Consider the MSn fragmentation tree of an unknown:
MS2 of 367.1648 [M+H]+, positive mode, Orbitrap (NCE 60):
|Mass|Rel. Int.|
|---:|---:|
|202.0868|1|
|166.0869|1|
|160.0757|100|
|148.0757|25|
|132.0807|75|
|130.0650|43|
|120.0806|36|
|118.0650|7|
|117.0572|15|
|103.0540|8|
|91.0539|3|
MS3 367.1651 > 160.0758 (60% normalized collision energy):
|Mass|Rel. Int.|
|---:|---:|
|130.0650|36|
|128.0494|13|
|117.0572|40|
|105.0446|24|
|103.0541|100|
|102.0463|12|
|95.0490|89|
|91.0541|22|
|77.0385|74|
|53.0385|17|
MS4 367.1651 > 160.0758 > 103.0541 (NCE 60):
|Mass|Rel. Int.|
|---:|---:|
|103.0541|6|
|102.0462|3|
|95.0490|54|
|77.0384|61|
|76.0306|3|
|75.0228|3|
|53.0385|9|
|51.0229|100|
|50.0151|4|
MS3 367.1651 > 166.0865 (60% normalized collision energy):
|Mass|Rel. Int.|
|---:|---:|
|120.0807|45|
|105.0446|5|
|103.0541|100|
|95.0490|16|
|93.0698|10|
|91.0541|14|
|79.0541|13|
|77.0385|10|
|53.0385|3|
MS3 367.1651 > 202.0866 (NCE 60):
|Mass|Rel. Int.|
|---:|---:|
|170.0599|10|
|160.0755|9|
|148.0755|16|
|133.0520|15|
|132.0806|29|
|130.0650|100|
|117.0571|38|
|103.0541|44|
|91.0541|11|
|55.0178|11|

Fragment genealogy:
C21H23N2O4+ -(C11H13NO3)-> C10H10NO+ -(C2H3NO)-> C8H7+
C21H23N2O4+ -(C12H11NO2)-> C9H12NO2+
C21H23N2O4+ -(C9H11NO2)-> C12H12NO2+
Formula: C21H22N2O4
Class: Organic acids and derivatives > Carboxylic acids and derivatives > Amino acids, peptides, and analogues
Smiles: COc1cccc2ccn(CCC(=O)NC(Cc3ccccc3)C(=O)O)c12
Name: EiM08-13459
